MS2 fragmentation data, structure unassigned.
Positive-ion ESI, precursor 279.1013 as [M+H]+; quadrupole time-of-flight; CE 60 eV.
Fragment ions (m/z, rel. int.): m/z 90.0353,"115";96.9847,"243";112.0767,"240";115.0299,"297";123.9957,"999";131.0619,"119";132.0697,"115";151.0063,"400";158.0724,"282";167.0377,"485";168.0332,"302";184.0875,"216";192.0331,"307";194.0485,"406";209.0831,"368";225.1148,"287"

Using [M+H]+, the arithmetic 279.1013 - 1.0073 gives 278.0940 Da for M.
formula_candidates=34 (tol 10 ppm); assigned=C13H15ClN4O; error=+2.1 ppm; rdbe=8
Can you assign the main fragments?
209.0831 C12H9N4+, loss of CH7ClO
194.0485 C9H9ClN3+, loss of C4H7NO
192.0331 C9H7ClN3+, loss of C4H9NO
168.0332 C7H7ClN3+, loss of C6H9NO
167.0377 C8H8ClN2+, loss of C5H8N2O
151.0063 C7H4ClN2+, loss of C6H12N2O
123.9957 C6H3ClN+, loss of C7H13N3O
Best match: Cc1nc(N2CCC(=O)N(C)CC2)c(Cl)cc1C#N [C13H15ClN4O]
Positional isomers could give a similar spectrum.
